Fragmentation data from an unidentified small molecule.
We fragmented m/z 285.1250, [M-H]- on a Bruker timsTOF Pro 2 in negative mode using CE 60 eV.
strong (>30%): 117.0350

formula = C16H18N2O3
smiles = CC(CO)(NC(=O)c1ocnc1-c1ccccc1)C1CC1
